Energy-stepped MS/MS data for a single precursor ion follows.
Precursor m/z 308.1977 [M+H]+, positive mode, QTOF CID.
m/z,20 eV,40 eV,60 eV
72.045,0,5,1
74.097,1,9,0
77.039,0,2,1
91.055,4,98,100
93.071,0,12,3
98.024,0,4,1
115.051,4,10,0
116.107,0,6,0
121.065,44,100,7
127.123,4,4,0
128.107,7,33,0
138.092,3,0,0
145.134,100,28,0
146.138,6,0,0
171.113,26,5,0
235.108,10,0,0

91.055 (C7H7+) becomes the base peak at high energy, while 145.134 (C7H17N2O+) holds that role at low energy.
Fragments	171.113 C8H15N2O2+, 145.134 C7H17N2O+, 128.107 C7H14NO+, 121.065 C8H9O+, 93.071 C7H9+, 91.055 C7H7+
Formula	C16H25N3O3
Smiles	N(C(=O)CCNC(=O)NCc1ccccc1OC)C(C)CC
